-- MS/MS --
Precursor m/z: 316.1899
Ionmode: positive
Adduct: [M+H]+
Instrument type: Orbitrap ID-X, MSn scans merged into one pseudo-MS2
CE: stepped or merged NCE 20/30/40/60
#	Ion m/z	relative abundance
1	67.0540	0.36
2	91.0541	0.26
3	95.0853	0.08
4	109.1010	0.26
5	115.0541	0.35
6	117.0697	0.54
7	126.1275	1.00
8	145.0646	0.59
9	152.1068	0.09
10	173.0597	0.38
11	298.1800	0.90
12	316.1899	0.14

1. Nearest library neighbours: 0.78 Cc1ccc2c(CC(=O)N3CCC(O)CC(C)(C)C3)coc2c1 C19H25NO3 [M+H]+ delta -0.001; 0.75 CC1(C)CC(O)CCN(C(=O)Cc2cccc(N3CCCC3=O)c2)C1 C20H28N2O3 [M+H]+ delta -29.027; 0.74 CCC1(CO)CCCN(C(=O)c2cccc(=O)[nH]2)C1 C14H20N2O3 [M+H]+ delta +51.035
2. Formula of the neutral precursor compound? C19H25NO3
3. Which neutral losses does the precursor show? H2O (water) to 298.1800
4. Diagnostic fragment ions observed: 91.0541 = benzyl/tropylium
5. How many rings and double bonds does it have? 8
6. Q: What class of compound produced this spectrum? Phenylpropanoic acids
7. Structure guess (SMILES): c1ccc(CC(CC(=O)N2CC3CCCCC3C2)C(=O)O)cc1
8. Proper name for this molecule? Mitiglinide
